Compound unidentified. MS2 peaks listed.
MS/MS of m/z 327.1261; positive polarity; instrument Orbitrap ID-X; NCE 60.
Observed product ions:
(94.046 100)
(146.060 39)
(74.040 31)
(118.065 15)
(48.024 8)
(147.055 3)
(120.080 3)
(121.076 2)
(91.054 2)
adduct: [M+H]+
formula: C14H16F2N4O3
smiles: NC(CC(F)F)C(=O)Nc1ccc(C2CC(=O)NC(=O)N2)cc1
